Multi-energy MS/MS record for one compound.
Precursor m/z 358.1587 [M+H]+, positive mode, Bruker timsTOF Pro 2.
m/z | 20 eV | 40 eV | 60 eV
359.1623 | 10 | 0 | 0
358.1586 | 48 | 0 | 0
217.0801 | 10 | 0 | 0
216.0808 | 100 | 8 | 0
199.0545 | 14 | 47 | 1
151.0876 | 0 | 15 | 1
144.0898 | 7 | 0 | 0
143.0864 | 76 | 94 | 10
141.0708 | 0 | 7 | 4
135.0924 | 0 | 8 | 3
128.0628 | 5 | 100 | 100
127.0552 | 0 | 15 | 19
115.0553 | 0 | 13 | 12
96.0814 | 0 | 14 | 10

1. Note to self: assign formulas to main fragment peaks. 143.0864 C11H11+; 128.0628 C10H8+; 127.0552 C10H7+; 115.0553 C9H7+
2. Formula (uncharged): C19H23N3O2S
3. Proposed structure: c1cccc2c1C1C(CNS(=O)(=O)c3cn4c(n3)CCCC4C)C1C2
